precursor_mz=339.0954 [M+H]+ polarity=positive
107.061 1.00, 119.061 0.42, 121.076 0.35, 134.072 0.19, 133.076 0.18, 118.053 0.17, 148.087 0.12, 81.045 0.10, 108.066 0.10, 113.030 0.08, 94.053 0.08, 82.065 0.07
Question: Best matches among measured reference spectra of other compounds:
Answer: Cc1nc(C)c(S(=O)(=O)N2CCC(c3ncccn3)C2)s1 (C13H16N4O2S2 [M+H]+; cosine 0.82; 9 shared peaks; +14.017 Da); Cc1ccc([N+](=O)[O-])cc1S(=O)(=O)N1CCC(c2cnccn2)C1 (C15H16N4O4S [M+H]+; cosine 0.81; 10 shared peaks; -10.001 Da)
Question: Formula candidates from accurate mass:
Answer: C14H18N4O2S2 (+3.0 ppm), C11H22ClF3N2S2 (+4.8 ppm), C11H16F2N4O4S (+6.2 ppm); 100 CHNOPSFCl formulas within 10 ppm
Question: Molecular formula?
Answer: C14H18N4O2S2
Question: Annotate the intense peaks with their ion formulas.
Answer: 148.087 C8H10N3+, 134.072 C7H8N3+, 133.076 C8H9N2+, 121.076 C7H9N2+, 119.061 C7H7N2+, 118.053 C7H6N2+, 107.061 C6H7N2+, 81.045 C4H5N2+
Question: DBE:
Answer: 8
Question: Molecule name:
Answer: 2-{1-[(2,4-dimethyl-1,3-thiazol-5-yl)sulfonyl]piperidin-4-yl}pyrimidine
Question: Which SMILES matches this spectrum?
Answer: c1ccnc(C2CCN(S(=O)(=O)c3sc(C)nc3C)CC2)n1
Question: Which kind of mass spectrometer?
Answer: Bruker timsTOF Pro 2
Question: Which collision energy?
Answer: 60 eV
Question: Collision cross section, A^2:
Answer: 172.9
